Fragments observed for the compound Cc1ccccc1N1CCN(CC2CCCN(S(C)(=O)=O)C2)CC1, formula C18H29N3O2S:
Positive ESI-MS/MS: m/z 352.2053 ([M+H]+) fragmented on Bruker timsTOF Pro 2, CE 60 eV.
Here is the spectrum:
major (30-100%)	174.115 146.097 134.097 122.027 119.073 118.065 98.097
moderate (5-30%)	189.139 173.108 132.081 131.071 130.065 117.057 96.081 91.055 82.065 70.065
